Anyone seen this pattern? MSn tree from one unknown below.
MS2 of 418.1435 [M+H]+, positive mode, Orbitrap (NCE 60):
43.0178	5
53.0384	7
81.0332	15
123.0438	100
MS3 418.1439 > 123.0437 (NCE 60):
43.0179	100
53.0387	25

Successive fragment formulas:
C20H24N3O5S+ -(C13H17N3O3S)-> C7H7O2+
1. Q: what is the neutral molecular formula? C20H23N3O5S
2. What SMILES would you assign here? Cc1cc(C(=O)N2CCN(S(=O)(=O)c3ccc4c(c3)C(=O)NCC4)CC2)c(C)o1
